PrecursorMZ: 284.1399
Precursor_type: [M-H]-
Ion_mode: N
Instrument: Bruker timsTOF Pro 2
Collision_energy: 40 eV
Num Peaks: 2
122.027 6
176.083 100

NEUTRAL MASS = 285.1477
FORMULA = C16H19N3O2
GROUPS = amide; phenol; benzene ring; pyrazole
SMILES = n1[nH]c(C2CCCC2)cc1NC(=O)Cc1cccc(O)c1
